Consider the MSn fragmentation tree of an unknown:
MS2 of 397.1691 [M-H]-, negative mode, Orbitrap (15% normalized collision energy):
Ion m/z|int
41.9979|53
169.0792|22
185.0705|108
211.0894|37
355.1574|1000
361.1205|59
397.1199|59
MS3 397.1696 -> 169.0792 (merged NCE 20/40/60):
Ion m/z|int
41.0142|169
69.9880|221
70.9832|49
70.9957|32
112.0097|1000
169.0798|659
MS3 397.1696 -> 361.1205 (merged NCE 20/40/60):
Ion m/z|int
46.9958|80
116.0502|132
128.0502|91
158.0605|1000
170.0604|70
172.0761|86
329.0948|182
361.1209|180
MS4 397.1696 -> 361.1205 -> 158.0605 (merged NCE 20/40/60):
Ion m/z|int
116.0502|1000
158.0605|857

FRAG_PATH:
C21H25N4O2S- -(C13H12N2O2)-> C8H13N2S-
FORMULA	C21H26N4O2S
CLASS	Organoheterocyclic compounds > Indoles and derivatives > Indoles
SMILES	CC(=O)N(CC(C)C)c1nc(C)c(C(=O)NCCc2c[nH]c3ccccc23)s1
